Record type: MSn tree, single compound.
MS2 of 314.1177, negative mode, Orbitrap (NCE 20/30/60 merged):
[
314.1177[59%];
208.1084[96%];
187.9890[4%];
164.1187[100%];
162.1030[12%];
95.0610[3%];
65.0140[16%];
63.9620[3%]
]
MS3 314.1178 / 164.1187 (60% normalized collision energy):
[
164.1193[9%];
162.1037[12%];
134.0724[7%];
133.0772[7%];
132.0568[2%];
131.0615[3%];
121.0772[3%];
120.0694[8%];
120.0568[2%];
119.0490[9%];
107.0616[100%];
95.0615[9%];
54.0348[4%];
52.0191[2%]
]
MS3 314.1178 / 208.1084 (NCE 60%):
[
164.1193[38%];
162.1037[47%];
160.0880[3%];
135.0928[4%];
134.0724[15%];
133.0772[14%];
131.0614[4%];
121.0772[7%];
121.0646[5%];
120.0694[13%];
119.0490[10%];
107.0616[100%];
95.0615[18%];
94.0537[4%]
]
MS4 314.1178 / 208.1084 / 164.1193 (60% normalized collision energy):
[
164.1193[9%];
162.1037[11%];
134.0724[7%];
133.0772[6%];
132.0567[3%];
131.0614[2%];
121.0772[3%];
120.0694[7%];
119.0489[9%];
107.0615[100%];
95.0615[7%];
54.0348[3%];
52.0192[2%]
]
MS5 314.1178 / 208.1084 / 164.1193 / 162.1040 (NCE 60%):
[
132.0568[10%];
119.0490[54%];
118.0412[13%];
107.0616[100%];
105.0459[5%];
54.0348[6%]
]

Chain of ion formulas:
C13H20N3O4S-, minus C4H6O4S gives C9H14N3-
C13H20N3O4S-, minus C3H6O2S gives C10H14N3O2-, minus CO2 gives C9H14N3-, minus H2 gives C9H12N3-
adduct	[M-H]-
formula	C13H21N3O4S
smiles	CCCS(=O)(=O)N1CCCC(c2nc(C(=O)O)c(C)[nH]2)C1
